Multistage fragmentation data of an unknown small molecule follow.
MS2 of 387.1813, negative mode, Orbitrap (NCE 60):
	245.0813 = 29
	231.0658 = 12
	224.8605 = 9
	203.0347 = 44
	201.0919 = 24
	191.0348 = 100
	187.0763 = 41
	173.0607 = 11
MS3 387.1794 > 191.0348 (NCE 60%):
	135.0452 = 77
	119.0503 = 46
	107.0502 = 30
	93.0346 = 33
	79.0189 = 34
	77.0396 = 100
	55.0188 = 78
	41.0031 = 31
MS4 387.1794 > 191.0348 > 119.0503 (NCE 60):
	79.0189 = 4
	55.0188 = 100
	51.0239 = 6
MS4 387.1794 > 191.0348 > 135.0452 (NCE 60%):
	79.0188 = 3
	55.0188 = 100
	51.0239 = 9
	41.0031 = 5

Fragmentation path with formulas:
C22H27O6- -(C12H20O2)-> C10H7O4- -(C2O3)-> C8H7O-
C22H27O6- -(C12H20O2)-> C10H7O4- -(C2O2)-> C8H7O2-
Adduct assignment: [M-H]-. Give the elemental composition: C22H28O6. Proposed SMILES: COc1c(C)c2c(c(O)c1CC=C(C)CCC=C(C)CCC(=O)O)C(=O)OC2. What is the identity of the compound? Mycophenolic acid IV.
